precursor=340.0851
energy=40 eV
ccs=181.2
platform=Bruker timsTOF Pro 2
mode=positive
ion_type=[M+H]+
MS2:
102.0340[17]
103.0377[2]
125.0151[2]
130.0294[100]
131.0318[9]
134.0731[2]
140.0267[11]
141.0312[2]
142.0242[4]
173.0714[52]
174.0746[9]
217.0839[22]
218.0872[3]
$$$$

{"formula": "C18H14ClN3O2", "name": "4-[2-(2-chlorophenyl)-3-oxopiperazine-1-carbonyl]benzonitrile", "smiles": "N#Cc1ccc(C(=O)N2CCNC(=O)C2c2ccccc2Cl)cc1"}
